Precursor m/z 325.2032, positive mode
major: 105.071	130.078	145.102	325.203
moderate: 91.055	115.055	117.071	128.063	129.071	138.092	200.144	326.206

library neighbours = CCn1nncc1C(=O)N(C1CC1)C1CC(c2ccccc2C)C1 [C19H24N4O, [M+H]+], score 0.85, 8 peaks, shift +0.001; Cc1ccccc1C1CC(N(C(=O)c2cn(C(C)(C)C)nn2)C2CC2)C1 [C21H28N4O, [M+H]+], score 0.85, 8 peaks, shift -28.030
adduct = [M+H]+
formula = C19H24N4O
fragments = 200.144 C14H18N+, 145.102 C11H13+, 130.078 C10H10+, 129.071 C10H9+, 117.071 C9H9+, 115.055 C9H7+, 105.071 C8H9+, 91.055 C7H7+
rdbe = 10
smiles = Cc1ccccc1C1CC(N(C(=O)C(C)n2cncn2)C2CC2)C1
name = N-cyclopropyl-N-[3-(2-methylphenyl)cyclobutyl]-2-(1H-1,2,4-triazol-1-yl)propanamide
instrument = Bruker timsTOF Pro 2
collision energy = stepped 20/40/60 eV
ccs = 188.9
